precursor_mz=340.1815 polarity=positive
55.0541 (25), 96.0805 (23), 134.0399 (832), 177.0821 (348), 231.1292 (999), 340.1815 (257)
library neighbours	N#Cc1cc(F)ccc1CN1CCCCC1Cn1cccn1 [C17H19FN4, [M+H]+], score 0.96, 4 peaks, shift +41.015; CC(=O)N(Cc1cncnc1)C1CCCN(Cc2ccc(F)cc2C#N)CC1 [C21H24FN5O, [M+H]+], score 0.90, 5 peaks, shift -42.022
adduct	[M+H]+
formula	C20H22FN3O
precursor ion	C20H23FN3O+
rdbe	11
smiles	Cc1cc(OCC2CCCN(Cc3ccc(C#N)cc3F)C2)ccn1
instrument	Orbitrap ID-X
collision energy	stepped or merged NCE 20/30/60
